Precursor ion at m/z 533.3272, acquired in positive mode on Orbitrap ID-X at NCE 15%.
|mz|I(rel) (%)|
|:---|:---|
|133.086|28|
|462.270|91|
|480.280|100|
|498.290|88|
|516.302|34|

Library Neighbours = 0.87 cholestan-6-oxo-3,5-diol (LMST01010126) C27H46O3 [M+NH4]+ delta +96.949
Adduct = [M+NH4]+
Formula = C26H45NO7S
Precursor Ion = C26H49N2O7S+
Np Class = Terpenoids; Steroids; Cholane steroids
Smiles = CC(CCC(=O)NCCS(=O)(=O)O)C1CCC2C3C(O)CC4CC(O)CCC4(C)C3CC(O)C12C
